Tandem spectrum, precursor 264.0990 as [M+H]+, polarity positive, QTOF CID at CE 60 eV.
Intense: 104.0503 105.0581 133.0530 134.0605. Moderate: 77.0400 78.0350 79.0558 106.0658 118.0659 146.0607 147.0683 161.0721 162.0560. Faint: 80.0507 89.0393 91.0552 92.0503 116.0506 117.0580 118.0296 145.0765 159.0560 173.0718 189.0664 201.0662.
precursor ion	C12H14N3O4+
fragments	134.0605 C8H8NO+, 133.0530 C8H7NO+, 106.0658 C7H8N+, 105.0581 C7H7N+, 104.0503 C7H6N+
formula	C12H13N3O4
groups	amide, alcohol, pyridine, furan
smiles	Cc1ccc2oc(C(=O)NC(CO)C(N)=O)cc2n1
